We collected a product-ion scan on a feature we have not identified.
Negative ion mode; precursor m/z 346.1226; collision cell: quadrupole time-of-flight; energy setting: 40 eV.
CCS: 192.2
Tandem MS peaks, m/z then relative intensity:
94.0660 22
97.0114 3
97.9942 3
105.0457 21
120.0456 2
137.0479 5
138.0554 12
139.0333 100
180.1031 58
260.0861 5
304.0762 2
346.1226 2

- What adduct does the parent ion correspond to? [M-H]-
- What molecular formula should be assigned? C17H21N3O3S
- What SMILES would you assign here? Cc1[nH]c(C(=O)Nc2nc(C3CC3)cs2)c(C)c1C(=O)OC(C)C
- Compound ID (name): propan-2-yl 5-[(4-cyclopropyl-1,3-thiazol-2-yl)carbamoyl]-2,4-dimethyl-1H-pyrrole-3-carboxylate
